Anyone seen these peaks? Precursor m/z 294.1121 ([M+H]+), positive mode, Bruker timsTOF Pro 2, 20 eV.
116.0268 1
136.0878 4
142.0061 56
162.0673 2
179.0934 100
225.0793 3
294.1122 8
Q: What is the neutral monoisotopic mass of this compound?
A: 293.1043
Q: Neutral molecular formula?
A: C13H16ClN5O
Q: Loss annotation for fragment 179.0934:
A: C5H6ClN
Q: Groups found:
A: amide; piperidine; aryl chloride
Q: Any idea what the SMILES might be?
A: Cn1cc(Cl)cc1C(=O)N1CCCCC1c1nc[nH]n1
